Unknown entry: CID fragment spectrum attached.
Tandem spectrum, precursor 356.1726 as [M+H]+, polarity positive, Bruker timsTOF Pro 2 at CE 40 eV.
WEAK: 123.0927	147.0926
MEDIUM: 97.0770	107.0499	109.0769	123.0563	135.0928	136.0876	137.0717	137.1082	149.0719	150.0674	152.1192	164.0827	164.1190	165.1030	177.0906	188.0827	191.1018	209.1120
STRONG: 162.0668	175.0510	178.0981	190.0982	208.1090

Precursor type [M+H]+; M(neutral) = 356.1726 - 1.0073 = 355.1653 Da.
With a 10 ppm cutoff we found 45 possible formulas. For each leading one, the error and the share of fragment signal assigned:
C15H22FN5O4 -0.7 ppm, 100%
C18H21N5O3 +2.5 ppm, 99%
C12H22N9O2P +5.4 ppm, 100%
C15H25N5O3S -7.0 ppm, 100%
C13H19F2N9O -7.7 ppm, 99%
Equal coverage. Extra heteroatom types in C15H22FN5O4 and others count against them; C18H21N5O3 stands (+2.5 ppm, RDBE 11).
Sub-formulas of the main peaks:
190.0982 C10H12N3O+, loss of C8H10N2O2
178.0981 C9H12N3O+, loss of C9H10N2O2
175.0510 C9H7N2O2+, loss of C9H15N3O
165.1030 C9H13N2O+, loss of C9H9N3O2
162.0668 C8H8N3O+, loss of C10H14N2O2
149.0719 C8H9N2O+, loss of C10H13N3O2
107.0499 C7H7O+, loss of C11H15N5O2
Structural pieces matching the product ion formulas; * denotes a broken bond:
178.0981 *NC1CCOC1c1nccn1CC
175.0510 *c1nc(-c2cccc(OC)c2)no1
165.1030 *C1CCOC1c1nccn1CC
149.0719 *Cn1ccnc1C1OCCC1*
Verdict: CCn1ccnc1C1OCCC1Nc1nc(-c2cccc(OC)c2)no1 (formula C18H21N5O3).
